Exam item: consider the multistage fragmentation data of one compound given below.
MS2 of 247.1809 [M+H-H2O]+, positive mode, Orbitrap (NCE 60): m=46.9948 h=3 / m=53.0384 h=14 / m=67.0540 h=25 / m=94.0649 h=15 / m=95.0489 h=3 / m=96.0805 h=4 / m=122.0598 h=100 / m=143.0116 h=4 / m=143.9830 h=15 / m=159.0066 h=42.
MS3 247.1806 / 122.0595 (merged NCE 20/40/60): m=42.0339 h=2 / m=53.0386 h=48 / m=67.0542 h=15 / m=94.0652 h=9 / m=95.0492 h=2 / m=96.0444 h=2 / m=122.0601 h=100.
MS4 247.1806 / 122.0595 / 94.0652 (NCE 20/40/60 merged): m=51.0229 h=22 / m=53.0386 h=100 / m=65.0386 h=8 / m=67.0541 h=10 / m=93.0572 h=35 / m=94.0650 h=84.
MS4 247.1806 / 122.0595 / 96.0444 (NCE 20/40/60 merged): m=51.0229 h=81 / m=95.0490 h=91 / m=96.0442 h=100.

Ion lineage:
C15H23N2O+, minus C8H15N gives C7H8NO+, minus CO gives C6H8N+
C15H23N2O+, minus C8H15N gives C7H8NO+, minus C2H2 gives C5H6NO+
1. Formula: C15H24N2O2
2. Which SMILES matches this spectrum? c1(C(=O)NCC2(O)CCCCCC2)ccc(C)n1C
